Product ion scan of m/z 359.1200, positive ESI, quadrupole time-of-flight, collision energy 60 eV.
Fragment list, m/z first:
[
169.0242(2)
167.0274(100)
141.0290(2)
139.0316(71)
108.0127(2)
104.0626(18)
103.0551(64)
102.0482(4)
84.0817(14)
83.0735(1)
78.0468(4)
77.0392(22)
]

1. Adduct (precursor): [M+H]+
2. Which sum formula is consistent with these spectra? C16H23ClN2O3S
3. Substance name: 2-chloro-N-(1-methanesulfonylpiperidin-4-yl)-N,4,5-trimethylbenzamide
4. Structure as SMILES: Cc1cc(Cl)c(C(=O)N(C)C2CCN(S(C)(=O)=O)CC2)cc1C
